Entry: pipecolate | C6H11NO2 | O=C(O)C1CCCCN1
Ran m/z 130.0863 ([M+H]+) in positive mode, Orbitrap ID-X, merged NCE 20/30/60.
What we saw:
Intense	84.081
Moderate	56.049	130.087
Faint	55.054
